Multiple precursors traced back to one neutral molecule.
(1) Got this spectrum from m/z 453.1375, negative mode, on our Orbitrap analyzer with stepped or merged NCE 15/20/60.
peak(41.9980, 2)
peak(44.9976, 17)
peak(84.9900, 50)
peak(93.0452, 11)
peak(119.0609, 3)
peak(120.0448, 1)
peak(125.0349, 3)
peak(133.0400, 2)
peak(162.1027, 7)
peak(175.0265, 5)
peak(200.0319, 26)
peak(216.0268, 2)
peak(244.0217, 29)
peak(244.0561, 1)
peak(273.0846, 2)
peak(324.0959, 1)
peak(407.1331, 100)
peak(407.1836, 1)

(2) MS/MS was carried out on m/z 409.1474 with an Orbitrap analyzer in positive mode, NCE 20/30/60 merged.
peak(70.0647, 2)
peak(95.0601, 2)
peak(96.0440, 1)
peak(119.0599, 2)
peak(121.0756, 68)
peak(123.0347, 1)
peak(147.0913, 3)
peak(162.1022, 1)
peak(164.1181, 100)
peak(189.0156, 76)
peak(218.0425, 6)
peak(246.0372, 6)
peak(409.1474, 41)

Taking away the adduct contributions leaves 408.1393 from 453.1375 as [M+HCOO]-, 408.1401 from 409.1474 as [M+H]+.
Which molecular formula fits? C19H19F3N4O3. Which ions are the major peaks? from the [M+HCOO]- precursor, 407.1331 C19H18F3N4O3-, 162.1027 C9H12N3-, 125.0349 C5H5N2O2-, 93.0452 C5H5N2-, 84.9900 CF3O-. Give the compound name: N-{2-OXO-2-[4-(PYRIDIN-2-YL)PIPERAZIN-1-YL]ETHYL}-4-(TRIFLUOROMETHOXY)BENZAMIDE. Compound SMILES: O=C(NCC(=O)N1CCN(c2ccccn2)CC1)c1ccc(OC(F)(F)F)cc1.
